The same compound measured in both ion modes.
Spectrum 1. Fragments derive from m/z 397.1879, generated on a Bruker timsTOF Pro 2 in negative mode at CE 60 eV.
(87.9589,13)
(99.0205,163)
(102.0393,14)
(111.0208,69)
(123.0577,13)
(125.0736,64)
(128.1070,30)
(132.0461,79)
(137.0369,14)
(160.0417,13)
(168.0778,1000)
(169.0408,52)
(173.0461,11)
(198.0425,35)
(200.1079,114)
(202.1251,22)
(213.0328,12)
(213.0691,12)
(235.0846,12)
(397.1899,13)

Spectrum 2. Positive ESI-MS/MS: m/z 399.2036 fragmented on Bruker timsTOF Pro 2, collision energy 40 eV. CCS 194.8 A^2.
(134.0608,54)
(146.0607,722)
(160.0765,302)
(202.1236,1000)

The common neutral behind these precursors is 398.1952 from 397.1879 as [M-H]-, 398.1963 from 399.2036 as [M+H]+.
Which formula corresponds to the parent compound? C21H26N4O4. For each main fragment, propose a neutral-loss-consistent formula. from the [M+H]+ precursor, 202.1236 C13H16NO+, 160.0765 C10H10NO+, 146.0607 C9H8NO+, 134.0608 C8H8NO+. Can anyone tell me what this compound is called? 7-[(2R)-4-methyl-2-(1-oxo-2,3-dihydro-1H-isoindol-2-yl)pentanoyl]-1,3,7-triazaspiro[4.5]decane-2,4-dione. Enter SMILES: C1CCN(C(=O)C(CC(C)C)N2Cc3ccccc3C2=O)CC12NC(=O)NC2=O.
